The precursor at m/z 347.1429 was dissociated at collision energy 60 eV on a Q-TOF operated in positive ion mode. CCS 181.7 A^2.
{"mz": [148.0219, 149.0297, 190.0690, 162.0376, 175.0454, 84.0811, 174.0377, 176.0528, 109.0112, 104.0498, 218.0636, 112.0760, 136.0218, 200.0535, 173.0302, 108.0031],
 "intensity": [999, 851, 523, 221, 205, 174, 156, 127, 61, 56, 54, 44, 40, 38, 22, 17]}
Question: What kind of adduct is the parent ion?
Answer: [M+H]+
Question: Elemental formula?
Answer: C18H22N2O3S
Question: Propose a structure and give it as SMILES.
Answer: CC1(C(=O)O)CCN(C(=O)CCCCc2nc3ccccc3s2)C1
